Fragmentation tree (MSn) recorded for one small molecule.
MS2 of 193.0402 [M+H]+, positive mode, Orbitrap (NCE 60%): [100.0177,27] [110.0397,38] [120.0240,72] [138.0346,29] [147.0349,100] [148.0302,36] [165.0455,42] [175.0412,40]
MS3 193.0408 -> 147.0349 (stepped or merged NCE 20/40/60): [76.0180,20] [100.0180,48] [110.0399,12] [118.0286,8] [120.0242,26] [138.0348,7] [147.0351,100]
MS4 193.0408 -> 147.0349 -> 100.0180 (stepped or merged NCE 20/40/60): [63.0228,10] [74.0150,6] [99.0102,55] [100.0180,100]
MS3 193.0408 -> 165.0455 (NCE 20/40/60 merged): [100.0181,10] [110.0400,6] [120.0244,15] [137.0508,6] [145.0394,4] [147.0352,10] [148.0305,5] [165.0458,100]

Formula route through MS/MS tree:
C9H6FN2O2+ -(CH2O2)-> C8H4FN2+ -(CH2FN)-> C7H2N+
C9H6FN2O2+ -(CO)-> C8H6FN2O+
Q: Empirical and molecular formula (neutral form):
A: C9H5FN2O2
Q: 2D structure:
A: O=C(O)c1cc(F)cc2nccnc12
